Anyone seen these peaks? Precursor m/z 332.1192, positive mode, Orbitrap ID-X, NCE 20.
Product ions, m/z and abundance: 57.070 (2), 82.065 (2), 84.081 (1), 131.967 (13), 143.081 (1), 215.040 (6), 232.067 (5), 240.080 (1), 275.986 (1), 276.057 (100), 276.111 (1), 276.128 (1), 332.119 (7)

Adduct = [M+H]+
Formula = C14H22ClN3O2S
Groups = tertiary amine, carbamate, piperidine, thiazole, aryl chloride
Smiles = C(=O)(NC1CCN(Cc2cnc(Cl)s2)CC1)OC(C)(C)C
